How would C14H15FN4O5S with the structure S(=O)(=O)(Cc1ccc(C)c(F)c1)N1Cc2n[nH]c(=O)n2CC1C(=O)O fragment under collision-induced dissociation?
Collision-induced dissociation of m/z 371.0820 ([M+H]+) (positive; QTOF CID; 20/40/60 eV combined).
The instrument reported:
77.0397|7; 86.0359|5; 98.0354|3; 100.0399|4; 103.0548|12; 112.0515|2; 123.0612|100; 139.0622|29; 147.0557|2; 183.0524|5; 184.0599|3; 185.0677|35; 197.0677|3; 307.1209|42; 371.0829|84
